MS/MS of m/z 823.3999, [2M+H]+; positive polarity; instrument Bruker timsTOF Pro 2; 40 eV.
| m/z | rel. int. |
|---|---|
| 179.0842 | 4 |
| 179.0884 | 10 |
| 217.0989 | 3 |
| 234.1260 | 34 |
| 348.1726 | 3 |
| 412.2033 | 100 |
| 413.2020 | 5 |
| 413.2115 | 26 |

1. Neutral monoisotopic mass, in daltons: 411.1958
2. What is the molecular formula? C23H26FN3O3
3. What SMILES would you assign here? O=C(NC1(c2ccc(F)cc2)CCOCC1)C1CCN(C(=O)c2cccnc2)CC1
4. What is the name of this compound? N-[4-(4-fluorophenyl)oxan-4-yl]-1-(pyridine-3-carbonyl)piperidine-4-carboxamide
